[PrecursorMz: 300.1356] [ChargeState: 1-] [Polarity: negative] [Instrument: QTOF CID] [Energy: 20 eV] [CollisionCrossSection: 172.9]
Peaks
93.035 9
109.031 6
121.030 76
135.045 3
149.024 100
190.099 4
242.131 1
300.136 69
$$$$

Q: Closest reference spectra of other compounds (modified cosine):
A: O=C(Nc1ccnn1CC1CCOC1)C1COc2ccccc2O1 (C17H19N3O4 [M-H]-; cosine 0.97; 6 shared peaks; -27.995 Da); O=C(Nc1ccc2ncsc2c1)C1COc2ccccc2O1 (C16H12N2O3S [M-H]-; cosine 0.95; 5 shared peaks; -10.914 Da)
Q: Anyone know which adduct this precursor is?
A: [M-H]-
Q: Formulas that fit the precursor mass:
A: C16H19N3O3 (+0.8 ppm), C9H19N9OS (-1.5 ppm), C15H24ClNO3 (-5.3 ppm), C10H21F2N3O5 (-6.8 ppm), C9H24N3O6P (+8.6 ppm); 31 CHNOPSFCl formulas within 10 ppm
Q: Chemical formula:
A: C16H19N3O3
Q: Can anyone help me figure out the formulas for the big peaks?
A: 190.099 C10H12N3O-; 149.024 C8H5O3-; 121.030 C7H5O2-; 109.031 C6H5O2-; 93.035 C6H5O-
Q: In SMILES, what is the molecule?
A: CC(C)Cn1nccc1NC(=O)C1COc2ccccc2O1
